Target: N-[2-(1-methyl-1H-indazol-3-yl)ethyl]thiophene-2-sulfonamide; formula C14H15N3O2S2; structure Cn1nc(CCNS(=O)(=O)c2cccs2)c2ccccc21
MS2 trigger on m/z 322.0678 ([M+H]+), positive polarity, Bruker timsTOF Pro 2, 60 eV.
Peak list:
peak_mz;int;label
77.0398;390;C6H5+
91.0546;431;
92.0500;223;
115.0548;415;
117.0582;613;
118.0535;257;C7H6N2+
119.0609;517;C7H7N2+
131.0614;999;C8H7N2+
143.0608;219;C9H7N2+
144.0689;730;C9H8N2+
145.0764;514;C9H9N2+
159.0926;312;C10H11N2+
Ion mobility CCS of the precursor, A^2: 168.2
